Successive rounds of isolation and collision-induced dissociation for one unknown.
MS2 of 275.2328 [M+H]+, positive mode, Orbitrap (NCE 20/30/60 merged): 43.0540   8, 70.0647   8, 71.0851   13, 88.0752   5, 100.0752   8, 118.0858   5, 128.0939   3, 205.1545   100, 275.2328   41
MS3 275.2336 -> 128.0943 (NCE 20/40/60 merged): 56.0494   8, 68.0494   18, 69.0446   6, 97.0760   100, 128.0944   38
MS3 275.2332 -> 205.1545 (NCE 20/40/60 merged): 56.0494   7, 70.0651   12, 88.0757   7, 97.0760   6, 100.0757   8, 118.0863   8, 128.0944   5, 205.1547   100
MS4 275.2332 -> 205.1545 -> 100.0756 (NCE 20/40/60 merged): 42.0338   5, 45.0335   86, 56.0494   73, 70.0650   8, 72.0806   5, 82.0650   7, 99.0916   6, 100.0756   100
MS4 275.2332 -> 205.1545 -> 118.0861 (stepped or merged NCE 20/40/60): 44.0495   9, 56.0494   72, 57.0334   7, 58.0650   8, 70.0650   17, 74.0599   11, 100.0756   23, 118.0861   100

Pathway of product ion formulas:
C14H31N2O3+ -(C8H19O2)-> C6H12N2O+
C14H31N2O3+ -(C5H10)-> C9H21N2O3+ -(C4H11NO2)-> C5H10NO+
C14H31N2O3+ -(C5H10)-> C9H21N2O3+ -(C4H9NO)-> C5H12NO2+
{"formula": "C14H30N2O3", "smiles": "CCC(C)(C)OCC(O)CN1CCN(CCO)CC1"}
